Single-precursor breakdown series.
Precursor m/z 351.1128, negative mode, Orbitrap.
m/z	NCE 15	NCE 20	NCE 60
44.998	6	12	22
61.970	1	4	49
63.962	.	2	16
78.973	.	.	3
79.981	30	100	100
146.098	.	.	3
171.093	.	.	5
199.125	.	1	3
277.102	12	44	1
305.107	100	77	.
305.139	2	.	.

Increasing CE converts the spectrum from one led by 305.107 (C14H17N4O2S-) to one led by 79.981 (H2NO2S-).
- Which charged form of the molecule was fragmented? [M+HCOO]-
- Annotated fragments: 305.107 C14H17N4O2S-, 79.981 H2NO2S-, 63.962 O2S-, 61.970 NOS-
- what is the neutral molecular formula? C14H18N4O2S
- Suggested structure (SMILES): NS(=O)(=O)CCc1cn(-c2cccc3c2CCCC3)nn1
